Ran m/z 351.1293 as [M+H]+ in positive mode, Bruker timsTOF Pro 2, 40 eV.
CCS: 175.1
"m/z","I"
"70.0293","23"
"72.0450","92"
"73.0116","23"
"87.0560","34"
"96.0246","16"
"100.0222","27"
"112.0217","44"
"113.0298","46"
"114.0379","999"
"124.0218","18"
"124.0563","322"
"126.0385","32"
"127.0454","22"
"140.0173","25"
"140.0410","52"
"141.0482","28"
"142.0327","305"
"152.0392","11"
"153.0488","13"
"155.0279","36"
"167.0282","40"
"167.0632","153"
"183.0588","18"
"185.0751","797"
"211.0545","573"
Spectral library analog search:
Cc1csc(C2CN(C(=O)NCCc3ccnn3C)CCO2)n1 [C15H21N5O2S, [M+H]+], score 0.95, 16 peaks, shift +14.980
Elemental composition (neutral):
C16H19FN4O2S
Can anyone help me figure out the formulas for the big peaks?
167.0632 C8H11N2S+; 155.0279 C6H7N2OS+; 124.0563 C7H7FN+; 112.0217 C5H6NS+; 72.0450 C3H6NO+
Detected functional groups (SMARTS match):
urea, pyridine, morpholine, thiazole, aryl fluoride
Give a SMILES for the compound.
Cc1csc(C2CN(C(=O)NC(C)c3cncc(F)c3)CCO2)n1
